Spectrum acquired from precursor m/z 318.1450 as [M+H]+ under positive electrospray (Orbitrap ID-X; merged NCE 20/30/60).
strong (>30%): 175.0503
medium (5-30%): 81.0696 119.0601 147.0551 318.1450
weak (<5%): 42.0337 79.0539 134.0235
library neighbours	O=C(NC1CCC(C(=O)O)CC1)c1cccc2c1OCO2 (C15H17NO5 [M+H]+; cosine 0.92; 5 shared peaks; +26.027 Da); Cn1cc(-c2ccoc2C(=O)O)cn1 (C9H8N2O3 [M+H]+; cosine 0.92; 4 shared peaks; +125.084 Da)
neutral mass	317.1376
formula	C16H19N3O4
fragments	175.0503 C9H7N2O2+, 147.0551 C8H7N2O+, 119.0601 C7H7N2+, 81.0696 C6H9+, 42.0337 C2H4N+
smiles	Cn1cc(C(=O)NC2CCC(C(=O)O)CC2)c(-c2ccco2)n1
